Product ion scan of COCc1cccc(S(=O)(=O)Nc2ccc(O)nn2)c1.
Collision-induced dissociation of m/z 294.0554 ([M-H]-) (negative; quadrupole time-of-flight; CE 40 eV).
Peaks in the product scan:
#m/z	Rel. Int.
107.049	0.06
109.027	0.10
110.035	0.70
121.066	1.00
137.061	0.23
154.009	0.10
155.017	0.75
185.027	0.96
203.082	0.13
262.030	0.05
263.035	0.12
294.055	0.17
